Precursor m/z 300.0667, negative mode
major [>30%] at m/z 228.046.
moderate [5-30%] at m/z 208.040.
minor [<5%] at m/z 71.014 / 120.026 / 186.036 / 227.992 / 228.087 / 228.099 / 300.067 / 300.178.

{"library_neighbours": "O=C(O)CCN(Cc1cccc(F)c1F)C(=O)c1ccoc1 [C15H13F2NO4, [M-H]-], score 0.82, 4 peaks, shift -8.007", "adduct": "[M-H]-", "candidate_formulas": "C9H17F2N3O2S2 (+3.2 ppm), C16H12FNO4 (-3.5 ppm), C8H14ClF2N5O3 (-4.5 ppm), C14H11F4NO2 (+4.6 ppm); 28 CHNOPSFCl formulas within 5 ppm", "formula": "C16H12FNO4", "name": "Cyhalofop", "smiles": "CC(Oc1ccc(Oc2ccc(C#N)cc2F)cc1)C(=O)O", "instrument": "Orbitrap ID-X", "collision_energy": "NCE 20%"}
